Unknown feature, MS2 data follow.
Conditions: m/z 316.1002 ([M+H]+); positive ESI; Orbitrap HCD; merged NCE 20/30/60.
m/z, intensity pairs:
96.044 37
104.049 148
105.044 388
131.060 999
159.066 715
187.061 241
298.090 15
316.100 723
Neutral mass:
315.0932
Elemental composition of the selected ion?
C15H12F2N5O+
Which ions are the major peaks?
187.061 C9H7N4O+; 159.066 C8H7N4+
Neutral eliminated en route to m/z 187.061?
C6H5F2N
Elemental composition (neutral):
C15H11F2N5O
Tentative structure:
c1cc(F)cc(NC(=O)Cc2nc(-c3ccccn3)n[nH]2)c1F
Which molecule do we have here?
N-(2,5-DIFLUOROPHENYL)-2-[3-(PYRIDIN-2-YL)-1H-1,2,4-TRIAZOL-5-YL]ACETAMIDE
